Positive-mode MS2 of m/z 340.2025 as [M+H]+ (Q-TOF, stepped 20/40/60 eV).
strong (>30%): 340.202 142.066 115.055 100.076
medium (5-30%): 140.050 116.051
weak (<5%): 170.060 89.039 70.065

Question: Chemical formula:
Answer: C20H25N3O2
Question: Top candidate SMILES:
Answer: C1CC(CN2CCOCC2)CN1C(=O)C1(c2ccc(C#N)cc2)CC1
Question: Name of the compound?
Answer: 4-(1-{3-[(morpholin-4-yl)methyl]pyrrolidine-1-carbonyl}cyclopropyl)benzonitrile
